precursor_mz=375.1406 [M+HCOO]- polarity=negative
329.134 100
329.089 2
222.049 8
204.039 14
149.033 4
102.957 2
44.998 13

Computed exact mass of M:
330.1416
Possible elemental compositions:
C23H19FO (+1.2 ppm), C16H27O3PS (+1.7 ppm), C13H17F3N6O (+2.4 ppm), C26H18 (+4.7 ppm); 29 CHNOPSFCl formulas within 5 ppm
Which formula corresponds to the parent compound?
C13H17F3N6O
For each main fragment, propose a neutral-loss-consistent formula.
329.134 C13H16F3N6O-, 204.039 C7H5F3N3O-, 149.033 C5H4F3N2-
Structure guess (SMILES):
C(F)(F)(F)c1cc(CNC(=O)Nc2cn(C)nc2CC)n(C)n1
Instrument:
Orbitrap ID-X
Collision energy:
20% (normalized)
